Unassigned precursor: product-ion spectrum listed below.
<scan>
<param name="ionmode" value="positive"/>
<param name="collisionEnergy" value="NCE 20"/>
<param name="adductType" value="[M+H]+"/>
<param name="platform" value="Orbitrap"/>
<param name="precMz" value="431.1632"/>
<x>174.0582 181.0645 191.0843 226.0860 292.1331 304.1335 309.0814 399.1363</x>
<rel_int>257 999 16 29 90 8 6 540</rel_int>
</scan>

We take [M+H]+, so the intact neutral weighs 431.1632 - 1.0073 = 430.1559 Da.
Within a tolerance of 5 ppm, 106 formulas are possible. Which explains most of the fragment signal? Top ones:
C12H24F2N8O5S +0.2 ppm, 100%
C15H21ClF2N10O +0.7 ppm, 100%
C22H26N2O5S -0.7 ppm, 100%
C14H21F2N10O2P +1.1 ppm, 100%
C20H20F2N6O3 -1.3 ppm, 100%
Product-ion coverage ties C22H26N2O5S with C20H20F2N6O3; formula assigned as C22H26N2O5S (-0.7 ppm, RDBE 11).
Consistent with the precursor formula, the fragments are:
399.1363 C21H23N2O4S+, loss of methanol (CH4O)
292.1331 C19H18NO2+, loss of C3H9NO3S
181.0645 C13H9O+, loss of C9H18N2O4S
174.0582 C7H12NO2S+, loss of C15H15NO3
Fragment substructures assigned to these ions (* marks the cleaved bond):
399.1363 *C1(CNC(=O)C2c3ccccc3Oc3ccccc32)CCN(S(C)(=O)=O)CC1
181.0645 *C1c2ccccc2Oc2ccccc21
174.0582 *CC1(*)CCN(S(C)(=O)=O)CC1
All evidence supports C22H26N2O5S with the connectivity COC1(CNC(=O)C2c3ccccc3Oc3ccccc32)CCN(S(C)(=O)=O)CC1.
